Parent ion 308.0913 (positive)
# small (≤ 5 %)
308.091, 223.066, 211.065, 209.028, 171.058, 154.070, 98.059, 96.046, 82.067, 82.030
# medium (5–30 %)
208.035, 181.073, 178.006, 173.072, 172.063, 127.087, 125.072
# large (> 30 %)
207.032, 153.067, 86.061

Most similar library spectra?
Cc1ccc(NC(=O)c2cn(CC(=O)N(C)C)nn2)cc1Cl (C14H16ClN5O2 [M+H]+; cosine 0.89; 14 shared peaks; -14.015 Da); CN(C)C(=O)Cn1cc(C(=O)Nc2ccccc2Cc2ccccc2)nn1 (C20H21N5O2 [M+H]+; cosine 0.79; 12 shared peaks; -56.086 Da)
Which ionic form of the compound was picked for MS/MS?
[M+H]+
Neutral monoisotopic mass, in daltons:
307.0836
Formula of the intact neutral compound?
C13H14ClN5O2
Annotate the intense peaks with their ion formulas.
86.061 C4H8NO+
Please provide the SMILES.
O=C(Nc1cccc(Cl)c1)c1cn(CC(=O)N(C)C)nn1
Instrument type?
Bruker timsTOF Pro 2
Which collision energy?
20 eV
CCS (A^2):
169.8
